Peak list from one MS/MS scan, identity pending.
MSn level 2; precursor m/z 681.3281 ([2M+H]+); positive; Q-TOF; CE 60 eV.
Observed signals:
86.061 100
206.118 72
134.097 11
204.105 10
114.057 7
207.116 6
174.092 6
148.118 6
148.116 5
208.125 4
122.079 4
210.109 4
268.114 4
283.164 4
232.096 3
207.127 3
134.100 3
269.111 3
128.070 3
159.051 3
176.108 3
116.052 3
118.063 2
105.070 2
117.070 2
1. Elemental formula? C17H22F2N2O3
2. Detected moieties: amide; lactam; benzene ring; morpholine
3. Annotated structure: CCN1C(=O)COC(C(=O)NCCC(C)(F)F)C1c1ccccc1
